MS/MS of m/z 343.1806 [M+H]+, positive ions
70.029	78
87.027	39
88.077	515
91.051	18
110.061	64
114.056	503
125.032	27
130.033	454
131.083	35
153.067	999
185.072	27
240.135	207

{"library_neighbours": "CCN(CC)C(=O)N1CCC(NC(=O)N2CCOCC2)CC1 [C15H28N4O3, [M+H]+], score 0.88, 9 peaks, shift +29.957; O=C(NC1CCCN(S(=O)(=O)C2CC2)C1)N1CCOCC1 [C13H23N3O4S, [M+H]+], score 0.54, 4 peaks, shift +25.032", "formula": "C15H26N4O3S", "fragments": "153.067 C7H9N2O2+; 114.056 C5H8NO2+; 88.077 C4H10NO+", "smiles": "C1CSCCN1C(=O)N1CCC(NC(=O)N2CCOCC2)CC1", "instrument": "Bruker timsTOF Pro 2", "collision_energy": "40 eV", "ccs": "182.0"}
